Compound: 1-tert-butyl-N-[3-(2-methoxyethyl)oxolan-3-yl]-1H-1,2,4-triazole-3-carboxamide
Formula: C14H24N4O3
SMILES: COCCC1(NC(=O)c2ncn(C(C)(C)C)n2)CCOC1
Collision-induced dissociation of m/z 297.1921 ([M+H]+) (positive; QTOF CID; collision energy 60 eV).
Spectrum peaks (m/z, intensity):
mz:70.041 int:4 "C2H4N3+"
mz:77.039 int:7 "C6H5+"
mz:79.055 int:6 "C6H7+"
mz:95.036 int:7 "C3H3N4+"
mz:96.020 int:100 "C3H2N3O+"
mz:97.066 int:9 "C6H9O+"
mz:113.047 int:6 "C3H5N4O+"
mz:163.062 int:4 "C7H7N4O+"
